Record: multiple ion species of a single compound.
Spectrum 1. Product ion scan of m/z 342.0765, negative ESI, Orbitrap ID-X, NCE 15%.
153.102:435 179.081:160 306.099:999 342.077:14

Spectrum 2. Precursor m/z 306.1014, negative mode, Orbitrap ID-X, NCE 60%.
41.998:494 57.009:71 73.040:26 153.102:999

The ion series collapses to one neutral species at 307.1071 from 342.0765 as [M+Cl]-; 307.1087 from 306.1014 as [M-H]-.
FORMULA: C15H18ClN3O2
FRAGMENTS: from the [M-H]- precursor, 57.009 CHN2O-, 41.998 CNO-
SMILES: O=C(NNC(=O)C1C2CCCCC21)Nc1ccc(Cl)cc1
